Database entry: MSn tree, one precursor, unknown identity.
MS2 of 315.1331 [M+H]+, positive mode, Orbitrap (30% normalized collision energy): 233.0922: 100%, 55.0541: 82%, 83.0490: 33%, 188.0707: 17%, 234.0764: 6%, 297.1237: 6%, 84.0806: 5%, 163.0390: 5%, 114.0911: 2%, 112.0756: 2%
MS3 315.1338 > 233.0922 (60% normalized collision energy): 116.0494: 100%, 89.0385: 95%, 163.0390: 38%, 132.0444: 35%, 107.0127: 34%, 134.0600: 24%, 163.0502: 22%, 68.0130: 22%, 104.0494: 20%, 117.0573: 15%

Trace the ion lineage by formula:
C17H19N2O4+ -(C5H6O)-> C12H13N2O3+
- Formula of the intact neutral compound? C17H18N2O4
- Please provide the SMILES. O=C(NCc1cc(-c2ccc3c(c2)OCCO3)on1)C1CCC1
